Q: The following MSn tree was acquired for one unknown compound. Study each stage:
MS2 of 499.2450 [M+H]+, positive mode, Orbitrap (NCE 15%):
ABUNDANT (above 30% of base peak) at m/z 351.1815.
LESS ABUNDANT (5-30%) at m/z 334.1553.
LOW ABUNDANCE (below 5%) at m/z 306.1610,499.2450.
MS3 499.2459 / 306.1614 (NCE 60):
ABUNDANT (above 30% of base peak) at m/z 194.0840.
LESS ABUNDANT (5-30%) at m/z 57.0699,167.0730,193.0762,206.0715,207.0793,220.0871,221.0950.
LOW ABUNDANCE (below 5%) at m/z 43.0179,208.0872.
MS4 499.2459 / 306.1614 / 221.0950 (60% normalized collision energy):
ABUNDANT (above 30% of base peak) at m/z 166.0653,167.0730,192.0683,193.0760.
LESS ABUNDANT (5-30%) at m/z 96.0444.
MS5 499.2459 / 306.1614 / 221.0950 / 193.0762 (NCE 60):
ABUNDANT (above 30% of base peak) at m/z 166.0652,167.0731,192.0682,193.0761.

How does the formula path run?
C28H31N6O3+, minus C9H11N3O2 gives C19H20N3O+
formula	C28H30N6O3
smiles	CNc1cccc(NC(=O)NC2N=C(c3ccccn3)c3ccccc3N(CC(=O)C(C)(C)C)C2=O)c1
name	Sograzepide
